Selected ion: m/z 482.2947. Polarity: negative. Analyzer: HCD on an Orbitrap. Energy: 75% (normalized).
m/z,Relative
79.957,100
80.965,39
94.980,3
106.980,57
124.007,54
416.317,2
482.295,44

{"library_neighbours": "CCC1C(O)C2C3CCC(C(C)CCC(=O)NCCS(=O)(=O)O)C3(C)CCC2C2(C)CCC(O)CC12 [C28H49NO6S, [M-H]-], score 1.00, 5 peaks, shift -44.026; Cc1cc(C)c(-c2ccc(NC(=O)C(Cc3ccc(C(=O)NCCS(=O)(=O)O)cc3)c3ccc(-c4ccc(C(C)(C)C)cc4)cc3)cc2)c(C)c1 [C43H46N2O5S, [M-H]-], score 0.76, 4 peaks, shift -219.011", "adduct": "[M-H]-", "neutral_mass": "483.3018", "formula": "C26H45NO5S", "precursor_ion": "C26H44NO5S-", "fragments": "124.007 C2H6NO3S-; 106.980 C2H3O3S-; 79.957 O3S-", "diagnostic_ions": "124.007 = taurine; 79.957 = SO3 radical anion", "smiles": "CC(CCC(=O)NCCS(=O)(=O)O)C1CCC2C3CCC4CC(O)CCC4(C)C3CCC12C", "name": "Taurolithocholic acid"}
